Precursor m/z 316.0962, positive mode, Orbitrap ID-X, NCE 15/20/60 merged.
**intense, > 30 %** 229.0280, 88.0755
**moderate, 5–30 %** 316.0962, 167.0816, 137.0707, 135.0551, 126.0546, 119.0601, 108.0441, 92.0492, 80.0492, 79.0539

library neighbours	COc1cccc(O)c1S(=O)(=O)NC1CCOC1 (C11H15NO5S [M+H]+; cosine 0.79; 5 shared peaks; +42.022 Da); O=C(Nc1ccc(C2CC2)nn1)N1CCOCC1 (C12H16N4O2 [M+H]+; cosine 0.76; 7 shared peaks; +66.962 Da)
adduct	[M+H]+
candidate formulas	C12H17N3O5S (+0.1 ppm), C14H14N5O2P (+1.3 ppm), C12H15ClFN5O2 (-2.9 ppm), C13H19ClN3O2P (-4.5 ppm), C10H14ClF4N5 (+4.9 ppm); 27 CHNOPSFCl formulas within 5 ppm
formula	C12H17N3O5S
precursor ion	C12H18N3O5S+
fragments	229.0280 C8H9N2O4S+, 167.0816 C8H11N2O2+, 137.0707 C7H9N2O+, 135.0551 C7H7N2O+, 119.0601 C7H7N2+, 108.0441 C6H6NO+, 92.0492 C6H6N+, 88.0755 C4H10NO+
neutral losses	C4H9NO (morpholine) to 229.0280
smiles	O=C(O)c1cccc(CCNS(=O)(=O)N2CCOCC2)n1
